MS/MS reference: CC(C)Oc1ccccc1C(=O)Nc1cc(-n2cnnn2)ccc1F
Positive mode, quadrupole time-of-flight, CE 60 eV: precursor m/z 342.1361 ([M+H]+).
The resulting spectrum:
strong (>30%): 121.029 [C7H5O2+] 93.034 [C6H5O+]
medium (5-30%): 179.058 152.060 152.051 151.054 145.068 132.060 132.054 111.052 105.046 65.038 [C5H5+]
